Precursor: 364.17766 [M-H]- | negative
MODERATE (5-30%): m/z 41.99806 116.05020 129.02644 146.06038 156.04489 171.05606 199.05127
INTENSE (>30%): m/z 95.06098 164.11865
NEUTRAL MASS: 365.1852
FORMULA: C20H23N5O2
FRAGMENTS: 164.11865 C9H14N3-; 156.04489 C10H6NO-; 95.06098 C5H7N2-
DIAGNOSTIC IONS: 41.99806 = cyanate
RDBE: 12
SMILES: Cc1cc(C2CCCN(C(=O)Cn3cc(C(N)=O)c4ccccc43)C2)n[nH]1
INSTRUMENT: Orbitrap ID-X
COLLISION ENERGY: 60% (normalized)
